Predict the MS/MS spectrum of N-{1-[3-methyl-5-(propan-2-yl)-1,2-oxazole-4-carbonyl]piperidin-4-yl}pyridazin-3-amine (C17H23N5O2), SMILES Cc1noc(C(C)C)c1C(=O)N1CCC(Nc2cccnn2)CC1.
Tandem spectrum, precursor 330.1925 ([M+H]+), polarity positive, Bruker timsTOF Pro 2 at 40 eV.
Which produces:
Major	152.071
Moderate	82.029; 96.056
Minor	71.049
